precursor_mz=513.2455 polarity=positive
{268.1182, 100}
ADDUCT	[2M+Na]+
FORMULA	C12H15N5O
INSTRUMENT	Bruker timsTOF Pro 2
COLLISION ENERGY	40 eV
CCS	214.5
